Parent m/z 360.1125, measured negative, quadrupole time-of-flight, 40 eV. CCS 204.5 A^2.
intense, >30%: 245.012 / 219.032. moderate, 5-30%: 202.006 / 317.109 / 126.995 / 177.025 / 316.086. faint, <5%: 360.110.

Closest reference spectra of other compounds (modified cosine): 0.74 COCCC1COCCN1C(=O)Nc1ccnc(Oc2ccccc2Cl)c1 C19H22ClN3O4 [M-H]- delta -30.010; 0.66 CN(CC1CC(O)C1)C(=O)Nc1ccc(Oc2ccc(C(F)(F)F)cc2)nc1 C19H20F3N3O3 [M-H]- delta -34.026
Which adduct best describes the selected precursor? [M-H]-
Determine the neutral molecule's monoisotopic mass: 361.1193
Formula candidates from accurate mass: C13H17F2N5O5 (0.0 ppm), C18H20ClN3O3 (+1.3 ppm), C19H15N5O3 (+6.3 ppm); 90 CHNOPSFCl formulas within 10 ppm
Elemental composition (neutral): C18H20ClN3O3
Major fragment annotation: 316.086 C16H15ClN3O2-; 245.012 C12H6ClN2O2-; 219.032 C11H8ClN2O-; 202.006 C11H5ClNO-; 126.995 C6H4ClO-
Connectivity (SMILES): CC1CN(C(=O)Nc2ccnc(Oc3ccccc3Cl)c2)CC(C)O1
Putative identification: (2R,6S)-N-[2-(2-chlorophenoxy)pyridin-4-yl]-2,6-dimethylmorpholine-4-carboxamide
